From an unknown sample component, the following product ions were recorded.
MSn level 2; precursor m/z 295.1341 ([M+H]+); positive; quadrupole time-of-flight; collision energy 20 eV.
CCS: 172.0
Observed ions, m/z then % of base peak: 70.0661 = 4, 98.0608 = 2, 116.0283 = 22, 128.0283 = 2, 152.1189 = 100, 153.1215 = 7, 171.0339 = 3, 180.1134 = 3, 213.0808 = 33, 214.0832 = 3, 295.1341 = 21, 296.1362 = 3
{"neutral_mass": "294.1263", "precursor_ion": "C12H19N6OS+", "fragments": "213.0808 C8H13N4OS+; 180.1134 C9H14N3O+; 171.0339 C5H7N4OS+; 152.1189 C8H14N3+; 116.0283 C3H6N3S+; 70.0661 C4H8N+", "formula": "C12H18N6OS", "rdbe": "7", "groups": "amide, secondary amine, pyrazole", "smiles": "Cc1cnn(CC(C)NCC(=O)Nc2nnc(C)s2)c1", "name": "N-(5-methyl-1,3,4-thiadiazol-2-yl)-2-{[1-(4-methyl-1H-pyrazol-1-yl)propan-2-yl]amino}acetamide"}
